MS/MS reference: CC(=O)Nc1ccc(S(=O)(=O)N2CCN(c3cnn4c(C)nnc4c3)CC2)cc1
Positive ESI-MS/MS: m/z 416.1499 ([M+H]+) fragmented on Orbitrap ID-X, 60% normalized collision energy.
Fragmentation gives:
84.0555(10)
108.0681(7)
122.0588(5)
122.0711(6)
134.0590(14)
135.0664(18)
148.0743(17)
149.0821(15)
161.0823(7)
162.0773(75)
163.0852(62)
174.0775(7)
176.0931(100)
188.0930(12)
189.1011(8)
190.1087(75)
217.1198(59)
219.1356(5)
374.1388(7)
